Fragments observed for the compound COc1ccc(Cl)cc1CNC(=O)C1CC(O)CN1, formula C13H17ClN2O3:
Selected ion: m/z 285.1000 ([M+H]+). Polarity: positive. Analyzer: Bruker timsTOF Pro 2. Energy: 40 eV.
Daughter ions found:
**>30%** 86.061 [C4H8NO+] 125.016 [C7H6Cl+] 155.027 [C8H8ClO+]
**5-30%** 68.051 [C4H6N+] 89.039 [C7H5+] 91.055 [C7H7+] 127.032 [C7H8Cl+]
**<5%** 99.001 [C5H4Cl+] 153.022
